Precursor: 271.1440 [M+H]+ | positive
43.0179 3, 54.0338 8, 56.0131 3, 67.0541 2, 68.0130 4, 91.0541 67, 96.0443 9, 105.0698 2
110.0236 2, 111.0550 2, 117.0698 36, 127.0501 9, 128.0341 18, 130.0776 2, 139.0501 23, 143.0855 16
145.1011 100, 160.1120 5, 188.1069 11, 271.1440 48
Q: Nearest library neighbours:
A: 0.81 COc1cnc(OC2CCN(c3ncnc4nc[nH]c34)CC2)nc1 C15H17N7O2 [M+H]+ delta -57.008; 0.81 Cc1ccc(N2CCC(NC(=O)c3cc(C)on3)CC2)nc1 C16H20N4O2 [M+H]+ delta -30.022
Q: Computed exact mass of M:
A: 270.1368
Q: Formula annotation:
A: C16H18N2O2
Q: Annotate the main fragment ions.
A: 188.1069 C12H14NO+, 145.1011 C11H13+, 143.0855 C11H11+, 139.0501 C6H7N2O2+, 127.0501 C5H7N2O2+, 117.0698 C9H9+, 96.0443 C5H6NO+, 91.0541 C7H7+
Q: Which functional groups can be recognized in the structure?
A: amide, benzene ring, pyrrolidine
Q: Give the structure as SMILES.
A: Cc1cc(C(=O)N2CCC(Cc3ccccc3)C2)no1
Q: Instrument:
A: Orbitrap ID-X
Q: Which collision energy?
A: NCE 30%
